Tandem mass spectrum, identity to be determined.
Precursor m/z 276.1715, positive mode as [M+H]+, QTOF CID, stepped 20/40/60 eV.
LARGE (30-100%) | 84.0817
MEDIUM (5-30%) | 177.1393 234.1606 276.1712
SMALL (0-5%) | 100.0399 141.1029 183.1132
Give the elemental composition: C15H21N3O2
Q: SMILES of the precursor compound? c1cccc(NC2CCCN(C(=O)CNC(C)=O)C2)c1
What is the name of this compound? N-{2-oxo-2-[3-(phenylamino)piperidin-1-yl]ethyl}acetamide
